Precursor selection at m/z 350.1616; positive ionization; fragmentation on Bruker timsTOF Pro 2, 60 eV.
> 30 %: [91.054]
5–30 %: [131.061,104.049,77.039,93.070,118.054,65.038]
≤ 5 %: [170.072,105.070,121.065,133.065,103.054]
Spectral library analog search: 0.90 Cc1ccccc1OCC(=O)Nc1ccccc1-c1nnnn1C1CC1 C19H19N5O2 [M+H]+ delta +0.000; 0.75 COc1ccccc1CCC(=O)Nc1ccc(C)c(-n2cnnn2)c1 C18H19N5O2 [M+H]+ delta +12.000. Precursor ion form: [M+H]+. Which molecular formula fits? C19H19N5O2. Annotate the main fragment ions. 104.049 C7H6N+; 91.054 C7H7+; 77.039 C6H5+. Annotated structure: Cc1ccc(OCC(=O)Nc2ccccc2-c2nnnn2C2CC2)cc1.
